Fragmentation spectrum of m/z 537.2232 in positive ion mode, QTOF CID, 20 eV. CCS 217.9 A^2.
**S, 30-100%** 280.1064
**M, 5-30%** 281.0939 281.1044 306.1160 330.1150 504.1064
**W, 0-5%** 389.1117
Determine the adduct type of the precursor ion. [2M+Na]+. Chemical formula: C14H15N3O2.
